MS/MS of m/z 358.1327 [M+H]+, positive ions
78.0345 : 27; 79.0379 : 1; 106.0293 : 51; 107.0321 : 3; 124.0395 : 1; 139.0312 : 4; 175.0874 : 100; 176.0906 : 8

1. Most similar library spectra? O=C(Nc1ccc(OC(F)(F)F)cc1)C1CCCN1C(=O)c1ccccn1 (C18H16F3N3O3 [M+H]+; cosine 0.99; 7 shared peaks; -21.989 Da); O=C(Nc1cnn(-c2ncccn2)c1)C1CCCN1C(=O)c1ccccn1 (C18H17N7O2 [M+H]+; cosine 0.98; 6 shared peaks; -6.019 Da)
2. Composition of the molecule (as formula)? C19H20ClN3O2
3. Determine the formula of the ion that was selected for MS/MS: C19H21ClN3O2+
4. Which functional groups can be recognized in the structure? amide; benzene ring; pyridine; pyrrolidine; aryl chloride
5. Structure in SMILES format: Cc1ccc(Cl)cc1CNC(=O)C1CCCN1C(=O)c1ccccn1
6. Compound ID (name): (2S)-N-[(5-chloro-2-methylphenyl)methyl]-1-(pyridine-2-carbonyl)pyrrolidine-2-carboxamide
7. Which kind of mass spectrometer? Bruker timsTOF Pro 2
8. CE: 40 eV
9. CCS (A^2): 253.3
